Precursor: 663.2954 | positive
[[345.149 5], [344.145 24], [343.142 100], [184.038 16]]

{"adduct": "[2M+Na]+", "formula": "C20H20N2O2", "precursor_ion": "C40H40N4NaO4+", "fragments": "343.142 C20H20N2NaO2+, 184.038 C9H7NNaO2+", "smiles": "O=C(c1cc2c([nH]c1=O)CCC2)N1CC=C(c2ccccc2)CC1", "instrument": "Bruker timsTOF Pro 2", "collision_energy": "40 eV", "ccs": "259.0"}
